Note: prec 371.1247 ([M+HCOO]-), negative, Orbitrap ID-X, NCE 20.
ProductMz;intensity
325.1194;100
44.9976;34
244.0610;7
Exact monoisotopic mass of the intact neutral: 326.1267. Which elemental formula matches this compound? C18H18N2O4. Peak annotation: 325.1194 C18H17N2O4-. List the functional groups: amide, imide, benzene ring, furan. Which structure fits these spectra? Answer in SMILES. CC(C)CNC(=O)c1ccc2c(c1)C(=O)N(Cc1ccco1)C2=O.
